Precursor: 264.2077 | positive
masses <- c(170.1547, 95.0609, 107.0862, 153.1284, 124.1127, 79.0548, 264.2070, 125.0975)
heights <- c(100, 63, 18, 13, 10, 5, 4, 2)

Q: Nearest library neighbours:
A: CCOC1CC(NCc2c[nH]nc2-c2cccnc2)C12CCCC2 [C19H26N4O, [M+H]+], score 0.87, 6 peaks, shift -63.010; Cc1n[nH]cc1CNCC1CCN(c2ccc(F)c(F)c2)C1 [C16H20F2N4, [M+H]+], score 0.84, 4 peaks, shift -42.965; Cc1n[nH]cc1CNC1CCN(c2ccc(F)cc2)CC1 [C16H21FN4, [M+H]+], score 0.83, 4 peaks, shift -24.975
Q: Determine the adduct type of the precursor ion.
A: [M+H]+
Q: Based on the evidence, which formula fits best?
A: C15H25N3O
Q: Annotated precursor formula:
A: C15H26N3O+
Q: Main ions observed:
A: 170.1547 C10H20NO+, 153.1284 C10H17O+, 124.1127 C8H14N+, 107.0862 C8H11+, 95.0609 C5H7N2+, 79.0548 C6H7+
Q: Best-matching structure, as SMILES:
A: CCOC1CC(NCc2c[nH]nc2C)C12CCCC2
Q: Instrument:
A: Bruker timsTOF Pro 2
Q: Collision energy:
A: 20 eV
